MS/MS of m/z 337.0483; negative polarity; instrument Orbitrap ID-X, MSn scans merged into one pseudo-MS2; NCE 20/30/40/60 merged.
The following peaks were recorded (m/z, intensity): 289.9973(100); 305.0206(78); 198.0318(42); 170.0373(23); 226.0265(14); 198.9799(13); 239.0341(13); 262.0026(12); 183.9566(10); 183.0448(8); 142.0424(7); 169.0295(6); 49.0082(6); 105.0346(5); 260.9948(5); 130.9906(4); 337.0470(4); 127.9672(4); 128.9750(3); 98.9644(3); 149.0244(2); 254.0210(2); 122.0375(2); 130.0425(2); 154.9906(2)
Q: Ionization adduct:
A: [M-H]-
Q: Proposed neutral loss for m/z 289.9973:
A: C2H7O
Q: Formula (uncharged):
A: C16H15ClO6
Q: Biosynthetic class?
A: Polyketides / Phloroglucinols / Acyl phloroglucinols
Q: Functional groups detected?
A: ketone; phenol; methoxy; benzene ring; aryl chloride
Q: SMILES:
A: COc1cc(O)c(C(=O)c2c(C)cc(O)cc2OC)c(O)c1Cl
Q: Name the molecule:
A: Griseophenone B
